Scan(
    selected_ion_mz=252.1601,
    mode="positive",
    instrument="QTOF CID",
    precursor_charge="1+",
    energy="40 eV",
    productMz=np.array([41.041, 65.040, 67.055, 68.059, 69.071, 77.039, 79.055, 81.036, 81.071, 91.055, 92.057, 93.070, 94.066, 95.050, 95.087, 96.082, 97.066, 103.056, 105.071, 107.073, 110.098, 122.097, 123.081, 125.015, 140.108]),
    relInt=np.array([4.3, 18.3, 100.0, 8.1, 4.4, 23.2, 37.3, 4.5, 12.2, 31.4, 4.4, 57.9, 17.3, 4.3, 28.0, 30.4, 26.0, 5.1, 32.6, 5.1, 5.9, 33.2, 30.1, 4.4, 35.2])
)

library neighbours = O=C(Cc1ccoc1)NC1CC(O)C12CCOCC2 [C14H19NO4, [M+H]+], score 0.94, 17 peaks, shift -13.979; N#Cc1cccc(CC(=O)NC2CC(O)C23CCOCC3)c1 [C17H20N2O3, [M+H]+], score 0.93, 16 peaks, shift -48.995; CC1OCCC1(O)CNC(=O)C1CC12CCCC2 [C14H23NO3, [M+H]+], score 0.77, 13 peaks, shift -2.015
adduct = [M+H]+
formula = C14H21NO3
groups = amide; alcohol
name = N-[(1R,3R)-3-hydroxy-7-oxaspiro[3.5]nonan-1-yl]cyclopent-3-ene-1-carboxamide
smiles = O=C(NC1CC(O)C12CCOCC2)C1CC=CC1
